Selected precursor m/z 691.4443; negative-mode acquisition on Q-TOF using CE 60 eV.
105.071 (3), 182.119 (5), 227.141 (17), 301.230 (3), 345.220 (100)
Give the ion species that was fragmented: [2M-H]-. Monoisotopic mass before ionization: 346.2256. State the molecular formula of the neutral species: C20H30N2O3. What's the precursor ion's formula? C40H59N4O6-. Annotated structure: Cc1ccccc1CCNC(=O)C(C)N1CCCC(CCC(=O)O)C1.
